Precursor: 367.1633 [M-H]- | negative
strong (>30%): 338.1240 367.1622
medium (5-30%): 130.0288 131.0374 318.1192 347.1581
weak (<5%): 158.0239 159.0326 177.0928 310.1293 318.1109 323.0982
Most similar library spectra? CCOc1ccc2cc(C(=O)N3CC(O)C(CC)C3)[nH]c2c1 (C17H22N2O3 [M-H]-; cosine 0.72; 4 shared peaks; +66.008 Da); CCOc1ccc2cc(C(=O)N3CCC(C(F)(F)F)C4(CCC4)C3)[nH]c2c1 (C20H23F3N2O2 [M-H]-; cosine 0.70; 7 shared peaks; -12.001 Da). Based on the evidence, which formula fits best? C19H23F3N2O2. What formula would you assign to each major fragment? 347.1581 C19H21F2N2O2-; 338.1240 C17H17F3N2O2-; 131.0374 C8H5NO-. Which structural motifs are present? amide, benzene ring, indole, piperidine, trifluoromethyl. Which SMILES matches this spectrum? CCOc1ccc2cc(C(=O)N3CCC(C(F)(F)F)C(C)(C)C3)[nH]c2c1. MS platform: Bruker timsTOF Pro 2. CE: stepped 20/40/60 eV. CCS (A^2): 197.8.
